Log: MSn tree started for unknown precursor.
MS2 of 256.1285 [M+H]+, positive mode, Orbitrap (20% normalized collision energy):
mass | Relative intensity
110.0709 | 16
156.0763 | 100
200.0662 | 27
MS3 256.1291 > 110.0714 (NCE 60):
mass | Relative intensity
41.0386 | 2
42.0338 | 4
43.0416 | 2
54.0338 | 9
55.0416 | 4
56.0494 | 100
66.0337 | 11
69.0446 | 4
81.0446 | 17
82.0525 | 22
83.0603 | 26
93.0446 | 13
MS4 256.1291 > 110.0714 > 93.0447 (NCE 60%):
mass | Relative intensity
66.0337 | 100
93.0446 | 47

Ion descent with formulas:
C11H18N3O4+ -(C6H10O4)-> C5H8N3+ -(H3N)-> C5H5N2+
- MolecularFormula: C11H17N3O4
- Assigned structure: CC(C)(C)OC(=O)NC(Cc1cnc[nH]1)C(=O)O
- Compound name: Boc-His-OH
